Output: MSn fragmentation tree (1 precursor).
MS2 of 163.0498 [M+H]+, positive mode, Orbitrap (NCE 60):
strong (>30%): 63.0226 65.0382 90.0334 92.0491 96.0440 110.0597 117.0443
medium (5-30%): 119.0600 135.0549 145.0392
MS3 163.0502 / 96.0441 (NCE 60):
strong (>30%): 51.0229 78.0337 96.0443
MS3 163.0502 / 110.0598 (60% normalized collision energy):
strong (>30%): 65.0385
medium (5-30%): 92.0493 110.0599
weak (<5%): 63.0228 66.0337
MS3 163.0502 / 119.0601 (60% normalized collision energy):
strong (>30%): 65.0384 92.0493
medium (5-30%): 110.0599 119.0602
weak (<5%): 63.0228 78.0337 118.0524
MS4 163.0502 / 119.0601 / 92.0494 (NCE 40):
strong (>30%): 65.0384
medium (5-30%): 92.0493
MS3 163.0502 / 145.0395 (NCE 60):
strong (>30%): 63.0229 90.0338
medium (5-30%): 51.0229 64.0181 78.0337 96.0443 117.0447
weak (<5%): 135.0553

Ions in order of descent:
C8H7N2O2+, minus CO2 gives C7H7N2+, minus CHN gives C6H6N+
C8H7N2O2+, minus H2O gives C8H5N2O+
- Formula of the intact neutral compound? C8H6N2O2
- Deduced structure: C(=O)(O)c1cnn2ccccc12
